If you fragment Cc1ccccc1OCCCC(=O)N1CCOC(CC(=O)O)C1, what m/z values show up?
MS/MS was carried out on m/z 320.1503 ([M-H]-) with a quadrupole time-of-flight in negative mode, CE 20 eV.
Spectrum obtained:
BIG PEAKS: 107.0504 [C7H7O-], 320.1504 [C17H22NO5-]. MID-SIZE PEAKS: 144.0669 [C6H10NO3-], 193.0871.
Ion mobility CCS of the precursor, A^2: 190.8
